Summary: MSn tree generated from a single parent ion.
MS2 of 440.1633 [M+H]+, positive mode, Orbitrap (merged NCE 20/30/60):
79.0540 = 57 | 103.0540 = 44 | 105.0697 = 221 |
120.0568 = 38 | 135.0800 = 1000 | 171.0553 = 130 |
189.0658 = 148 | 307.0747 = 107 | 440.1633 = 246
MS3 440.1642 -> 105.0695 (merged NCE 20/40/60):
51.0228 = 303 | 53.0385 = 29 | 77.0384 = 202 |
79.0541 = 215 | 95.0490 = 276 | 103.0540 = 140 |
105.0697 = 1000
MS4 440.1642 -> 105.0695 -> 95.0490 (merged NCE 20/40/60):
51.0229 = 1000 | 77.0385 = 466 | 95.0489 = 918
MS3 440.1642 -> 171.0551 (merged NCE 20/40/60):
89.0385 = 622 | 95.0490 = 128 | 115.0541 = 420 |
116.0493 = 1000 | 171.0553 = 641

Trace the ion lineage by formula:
C23H26N3O4S+ -(C15H17N3O4S)-> C8H9+
C23H26N3O4S+ -(C13H19NO3S)-> C10H7N2O+
Q: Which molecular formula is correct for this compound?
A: C23H25N3O4S
Q: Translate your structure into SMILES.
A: COc1ccc(CCNC(=O)c2cc(-c3ccccc3)n(C3CCS(=O)(=O)C3)n2)cc1
